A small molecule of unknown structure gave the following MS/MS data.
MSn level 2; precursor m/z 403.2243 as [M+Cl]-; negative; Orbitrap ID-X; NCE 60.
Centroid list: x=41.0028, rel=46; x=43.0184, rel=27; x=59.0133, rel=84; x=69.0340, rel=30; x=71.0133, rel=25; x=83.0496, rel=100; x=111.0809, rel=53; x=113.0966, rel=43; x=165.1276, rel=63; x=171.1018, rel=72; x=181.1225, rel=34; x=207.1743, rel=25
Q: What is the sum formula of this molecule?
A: C21H36O5
Q: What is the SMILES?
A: CCCCCC(C)(O)C=CC1C(O)CC(O)C1CC=CCCCC(=O)O
Q: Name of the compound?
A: Carboprost
